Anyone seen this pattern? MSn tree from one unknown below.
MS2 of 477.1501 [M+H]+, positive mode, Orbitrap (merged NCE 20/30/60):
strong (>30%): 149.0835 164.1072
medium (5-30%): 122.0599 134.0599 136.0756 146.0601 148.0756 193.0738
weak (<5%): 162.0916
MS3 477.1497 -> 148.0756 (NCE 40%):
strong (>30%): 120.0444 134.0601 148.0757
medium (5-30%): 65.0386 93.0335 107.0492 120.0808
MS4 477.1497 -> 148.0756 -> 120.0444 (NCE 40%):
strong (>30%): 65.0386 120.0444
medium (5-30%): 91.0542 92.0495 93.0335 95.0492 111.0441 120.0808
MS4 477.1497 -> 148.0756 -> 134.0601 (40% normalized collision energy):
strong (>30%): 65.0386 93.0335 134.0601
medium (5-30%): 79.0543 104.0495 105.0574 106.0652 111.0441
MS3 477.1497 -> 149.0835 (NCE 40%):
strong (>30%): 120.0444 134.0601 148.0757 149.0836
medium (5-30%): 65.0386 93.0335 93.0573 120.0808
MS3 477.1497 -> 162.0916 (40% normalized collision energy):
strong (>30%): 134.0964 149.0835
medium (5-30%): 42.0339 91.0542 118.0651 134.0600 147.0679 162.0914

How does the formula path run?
C22H25N2O10+ -(C13H15NO9)-> C9H10NO+ -(C2H4)-> C7H6NO+
C22H25N2O10+ -(C13H15NO9)-> C9H10NO+ -(CH2)-> C8H8NO+
C22H25N2O10+ -(C13H14NO9)-> C9H11NO+
C22H25N2O10+ -(C12H13NO9)-> C10H12NO+
Q: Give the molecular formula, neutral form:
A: C22H24N2O10
Q: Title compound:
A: BAPTA
Q: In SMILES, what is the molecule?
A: O=C(O)CN(CC(=O)O)c1ccccc1OCCOc1ccccc1N(CC(=O)O)CC(=O)O
